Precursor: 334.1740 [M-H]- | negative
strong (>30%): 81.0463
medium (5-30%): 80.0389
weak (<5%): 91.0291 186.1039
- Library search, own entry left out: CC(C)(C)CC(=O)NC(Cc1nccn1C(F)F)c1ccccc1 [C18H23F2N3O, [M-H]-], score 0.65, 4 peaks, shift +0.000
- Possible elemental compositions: C10H25ClF3N7 (+0.2 ppm), C18H23F2N3O (+1.1 ppm), C12H25N5O6 (+2.4 ppm); 28 CHNOPSFCl formulas within 10 ppm
- What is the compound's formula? C18H23F2N3O
- Structural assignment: CC(C)CCC(=O)NC(Cc1nccn1C(F)F)c1ccccc1
- Instrument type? Bruker timsTOF Pro 2
- Which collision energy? 60 eV
- Collision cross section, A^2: 180.3
